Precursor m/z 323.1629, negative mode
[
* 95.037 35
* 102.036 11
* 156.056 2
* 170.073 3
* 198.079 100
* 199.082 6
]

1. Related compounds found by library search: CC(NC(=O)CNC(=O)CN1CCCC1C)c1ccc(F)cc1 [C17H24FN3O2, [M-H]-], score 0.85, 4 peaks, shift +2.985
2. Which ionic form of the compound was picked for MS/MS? [M-H]-
3. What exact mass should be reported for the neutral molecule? 324.1699
4. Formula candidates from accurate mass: C19H23F3O (+0.2 ppm), C17H20N6O (+1.0 ppm), C13H26ClFN4O2 (-8.2 ppm), C10H25N6O4P (+8.3 ppm), C14H30ClN2O2P (-9.8 ppm); 34 CHNOPSFCl formulas within 10 ppm
5. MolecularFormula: C17H20N6O
6. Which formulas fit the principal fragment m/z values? 198.079 C10H8N5-, 102.036 C7H4N-, 95.037 C3H3N4-
7. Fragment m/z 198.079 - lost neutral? C7H11NO
8. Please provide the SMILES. N#Cc1ccc(Cn2cnc(NC(=O)NCCC3CCC3)n2)cc1
9. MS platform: Bruker timsTOF Pro 2
10. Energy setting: 20 eV
11. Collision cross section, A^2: 181.5
